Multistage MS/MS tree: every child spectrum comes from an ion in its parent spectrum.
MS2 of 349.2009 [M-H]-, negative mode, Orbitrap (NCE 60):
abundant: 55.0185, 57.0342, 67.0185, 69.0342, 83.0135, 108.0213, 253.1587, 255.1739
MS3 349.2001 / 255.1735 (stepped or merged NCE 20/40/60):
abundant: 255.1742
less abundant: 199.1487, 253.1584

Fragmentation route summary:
C20H29O5-, minus C2H6O4 gives C18H23O-
1. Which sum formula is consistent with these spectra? C20H30O5
2. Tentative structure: C1CC2(C)C(CC(O)C3=CCOC3=O)C(=C)CCC2C(C)(CO)C1O
